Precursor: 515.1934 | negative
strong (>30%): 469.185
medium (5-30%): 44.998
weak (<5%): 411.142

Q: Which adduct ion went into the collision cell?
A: [M+HCOO]-
Q: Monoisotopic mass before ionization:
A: 470.1941
Q: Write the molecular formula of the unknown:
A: C26H30O8
Q: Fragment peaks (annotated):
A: 469.185 C26H29O8-, 44.998 CHO2-
Q: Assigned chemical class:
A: Prenol lipids / Triterpenoids
Q: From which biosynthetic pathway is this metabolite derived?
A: Terpenoids > Triterpenoids
Q: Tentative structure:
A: CC1(C)OC2CC(=O)OCC23C1CC(=O)C1(C)C3CCC2(C)C(c3ccoc3)OC(=O)C3OC321
Q: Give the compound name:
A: Limonin
Q: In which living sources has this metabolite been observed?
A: Citrus reticulata, Citrus medica, Citrus deliciosa, Citrus japonica, among others
Q: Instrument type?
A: Orbitrap ID-X
Q: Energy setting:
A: NCE 20%
